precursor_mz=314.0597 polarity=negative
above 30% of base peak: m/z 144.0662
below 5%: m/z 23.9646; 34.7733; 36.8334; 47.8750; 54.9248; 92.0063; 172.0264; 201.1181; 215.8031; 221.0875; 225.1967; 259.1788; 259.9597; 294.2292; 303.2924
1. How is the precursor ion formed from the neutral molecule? [M-H]-
2. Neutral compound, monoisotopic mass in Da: 315.0674
3. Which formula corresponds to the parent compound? C14H15ClFNO4
4. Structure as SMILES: O=C(O)CC1COCCN1C(=O)Cc1c(F)cccc1Cl
5. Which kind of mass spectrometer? Bruker timsTOF Pro 2
6. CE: 20 eV
7. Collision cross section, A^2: 240.9
